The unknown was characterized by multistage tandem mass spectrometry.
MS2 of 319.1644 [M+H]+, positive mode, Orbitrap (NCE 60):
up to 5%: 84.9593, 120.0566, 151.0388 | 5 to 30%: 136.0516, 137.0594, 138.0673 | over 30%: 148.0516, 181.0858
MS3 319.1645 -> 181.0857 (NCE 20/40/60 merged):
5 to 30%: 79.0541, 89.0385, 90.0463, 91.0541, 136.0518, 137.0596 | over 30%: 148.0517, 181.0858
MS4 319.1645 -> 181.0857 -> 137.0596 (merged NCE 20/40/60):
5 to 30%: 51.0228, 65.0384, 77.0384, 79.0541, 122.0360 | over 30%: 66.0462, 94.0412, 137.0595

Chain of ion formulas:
C17H23N2O4+ -(C7H10N2O)-> C10H13O3+ -(C2H4O)-> C8H9O2+
So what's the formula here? C17H22N2O4. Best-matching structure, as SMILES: COc1cc(CNCCOc2ccccn2)cc(OC)c1OC.
